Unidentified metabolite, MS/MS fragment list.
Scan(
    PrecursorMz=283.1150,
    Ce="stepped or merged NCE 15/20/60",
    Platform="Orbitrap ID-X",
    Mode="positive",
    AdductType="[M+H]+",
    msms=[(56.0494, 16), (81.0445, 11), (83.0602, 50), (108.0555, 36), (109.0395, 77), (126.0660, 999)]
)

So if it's [M+H]+, the molecule itself is 283.1150 - 1.0073 = 282.1077 Da.
Got 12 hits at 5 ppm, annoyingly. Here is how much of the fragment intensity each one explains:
C10H14N6O4 +0.3 ppm, 100%
C8H16F2N6OS +1.0 ppm, 100%
C10H20ClFN4S -1.4 ppm, 13%
Tied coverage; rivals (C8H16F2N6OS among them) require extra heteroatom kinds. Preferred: C10H14N6O4, +0.3 ppm, RDBE 7.
Annotated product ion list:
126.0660 C5H8N3O+, loss of C5H7N3O3
109.0395 C5H5N2O+, loss of C5H10N4O3
108.0555 C5H6N3+, loss of C5H9N3O4
83.0602 C4H7N2+, loss of C6H8N4O4
Annotated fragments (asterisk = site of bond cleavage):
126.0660 *n1cc(C)c(N)nc1=O
109.0395 *c1nc(=O)n(*)cc1C
So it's O1C(CO)C(N=[N+]=[N-])C(O)C1n1cc(C)c(N)nc1=O, which fits C10H14N6O4.
